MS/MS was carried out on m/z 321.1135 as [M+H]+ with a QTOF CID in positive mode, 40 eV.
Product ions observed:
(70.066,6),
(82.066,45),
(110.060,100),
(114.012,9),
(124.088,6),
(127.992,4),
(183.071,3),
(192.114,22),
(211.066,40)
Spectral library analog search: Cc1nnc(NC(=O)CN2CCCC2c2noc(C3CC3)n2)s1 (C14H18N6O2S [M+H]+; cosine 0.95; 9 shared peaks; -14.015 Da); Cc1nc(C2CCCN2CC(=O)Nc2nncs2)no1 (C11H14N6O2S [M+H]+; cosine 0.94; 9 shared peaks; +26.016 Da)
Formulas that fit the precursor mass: C13H16N6O2S (+2.1 ppm), C11H21N4O3PS (-3.0 ppm), C12H18ClFN4O3 (+3.4 ppm); 68 CHNOPSFCl formulas within 10 ppm
Neutral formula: C13H16N6O2S
Assign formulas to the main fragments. 211.066 C8H11N4OS+, 110.060 C6H8NO+, 82.066 C5H8N+
Deduced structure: O=C(CN1CCCC1c1noc(C2CC2)n1)Nc1nncs1
